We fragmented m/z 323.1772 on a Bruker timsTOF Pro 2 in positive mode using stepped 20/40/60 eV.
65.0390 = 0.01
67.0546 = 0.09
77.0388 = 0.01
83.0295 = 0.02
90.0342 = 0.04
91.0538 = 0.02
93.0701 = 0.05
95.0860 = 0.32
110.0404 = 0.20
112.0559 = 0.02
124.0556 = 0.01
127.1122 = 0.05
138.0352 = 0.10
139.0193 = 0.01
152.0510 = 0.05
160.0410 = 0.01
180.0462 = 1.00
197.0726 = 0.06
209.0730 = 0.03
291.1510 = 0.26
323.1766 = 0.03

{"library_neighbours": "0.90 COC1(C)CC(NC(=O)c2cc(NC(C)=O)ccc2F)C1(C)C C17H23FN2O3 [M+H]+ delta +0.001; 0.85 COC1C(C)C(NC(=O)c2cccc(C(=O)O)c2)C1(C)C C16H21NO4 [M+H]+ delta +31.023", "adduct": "[M+H]+", "neutral_mass": "322.1693", "formula": "C17H23FN2O3", "neutral_losses": "CH4O (methanol) to 291.1510", "rdbe": "7", "smiles": "COC1(C)CC(NC(=O)c2ccc(F)c(NC(C)=O)c2)C1(C)C"}
